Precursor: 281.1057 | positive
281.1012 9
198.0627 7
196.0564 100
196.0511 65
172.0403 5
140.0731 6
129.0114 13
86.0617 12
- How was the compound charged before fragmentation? [M+H]+
- Which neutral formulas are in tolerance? C7H16F4N4OS (+1.2 ppm), C12H16N4O2S (-3.5 ppm), C7H14ClFN8O (+7.5 ppm), C15H12N4O2 (+8.6 ppm); 31 CHNOPSFCl formulas within 10 ppm
- Candidate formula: C12H16N4O2S
- In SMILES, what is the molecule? O=C(CCN1CCCC1=O)Nc1nc(C2CC2)ns1
- Which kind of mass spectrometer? Bruker timsTOF Pro 2
- Energy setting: 20 eV
- CCS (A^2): 157.4
